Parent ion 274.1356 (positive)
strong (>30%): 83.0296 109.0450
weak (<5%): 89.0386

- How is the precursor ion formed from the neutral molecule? [M+H]+
- What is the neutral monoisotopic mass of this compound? 273.1277
- Identify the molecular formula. C15H16FN3O
- What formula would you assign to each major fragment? 109.0450 C7H6F+; 89.0386 C7H5+
- What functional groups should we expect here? amide; benzene ring; pyrazole; aryl fluoride
- What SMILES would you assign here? Cc1c[nH]nc1C(=O)N(Cc1ccccc1F)C1CC1
- Which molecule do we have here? N-cyclopropyl-N-[(2-fluorophenyl)methyl]-4-methyl-1H-pyrazole-3-carboxamide
- Which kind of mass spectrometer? Bruker timsTOF Pro 2
- Collision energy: 60 eV
- Collision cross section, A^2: 161.6
